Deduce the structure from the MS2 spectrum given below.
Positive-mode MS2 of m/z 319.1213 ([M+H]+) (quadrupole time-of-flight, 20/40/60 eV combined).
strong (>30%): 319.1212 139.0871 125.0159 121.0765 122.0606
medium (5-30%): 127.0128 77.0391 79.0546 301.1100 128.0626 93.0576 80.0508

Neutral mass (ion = [M+H]+): 319.1213 - 1.0073 = 318.1140 Da.
Taking C17H19ClN2O2 from the 59 candidates at 10 ppm (+1.6 ppm error, RDBE 9).
Explained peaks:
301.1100 C17H18ClN2O+, loss of water (H2O)
139.0871 C7H11N2O+, loss of C10H9ClO
125.0159 C7H6Cl+, loss of C10H14N2O2; chlorobenzyl
122.0606 C7H8NO+, loss of C10H12ClNO
121.0765 C7H9N2+, loss of C10H11ClO2
79.0546 C6H7+, loss of C11H13ClN2O2
77.0391 C6H5+, loss of C11H15ClN2O2; phenyl
Which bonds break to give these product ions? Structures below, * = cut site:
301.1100 *Cc1cccc(CNC(=O)CCCc2ccc(Cl)cc2)n1
139.0871 *NCc1cccc(CO)n1
125.0159 *Cc1ccc(Cl)cc1
122.0606 *Cc1cccc(CO)n1
All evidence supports C17H19ClN2O2 with the connectivity O=C(CCCc1ccc(Cl)cc1)NCc1cccc(CO)n1.
